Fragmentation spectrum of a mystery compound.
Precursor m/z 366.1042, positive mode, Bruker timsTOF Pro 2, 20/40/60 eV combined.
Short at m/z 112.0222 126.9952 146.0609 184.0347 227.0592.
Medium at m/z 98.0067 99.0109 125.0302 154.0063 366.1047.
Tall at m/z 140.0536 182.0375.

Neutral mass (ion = [M+H]+): 366.1042 - 1.0073 = 365.0969 Da.
Elemental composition C17H20ClN3O2S (+1.2 ppm, RDBE 9), picked from 118 formulas within 10 ppm.
Identify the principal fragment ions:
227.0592 C10H12ClN2O2+, loss of C7H9NS
182.0375 C9H9ClNO+, loss of C8H12N2OS
140.0536 C7H10NS+, loss of C10H11ClN2O2
125.0302 C6H7NS+, loss of C11H14ClN2O2
99.0109 C7HN+, loss of C10H20ClN2O2S
Annotated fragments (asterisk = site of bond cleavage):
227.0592 *NC(=O)CN1CCOc2ccc(Cl)cc21
182.0375 *CN1CCOc2ccc(Cl)cc21
140.0536 *C(C)(CC)c1nccs1
With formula C17H20ClN3O2S, the structure that explains the spectrum is CCC(C)(NC(=O)CN1CCOc2ccc(Cl)cc21)c1nccs1.
